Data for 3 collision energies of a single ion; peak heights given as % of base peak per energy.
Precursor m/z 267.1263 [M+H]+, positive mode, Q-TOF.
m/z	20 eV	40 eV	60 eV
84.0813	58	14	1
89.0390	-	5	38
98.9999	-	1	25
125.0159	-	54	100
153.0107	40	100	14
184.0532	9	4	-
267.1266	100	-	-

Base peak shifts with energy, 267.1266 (C14H20ClN2O+) first, then 125.0159 (C7H6Cl+) at the top of the ramp.
Annotate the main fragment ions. 153.0107 C8H6ClO+, 125.0159 C7H6Cl+, 89.0390 C7H5+, 84.0813 C5H10N+. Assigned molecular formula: C14H19ClN2O. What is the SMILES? c1(C(=O)N(C)C2CCNCC2)ccc(Cl)c(C)c1.
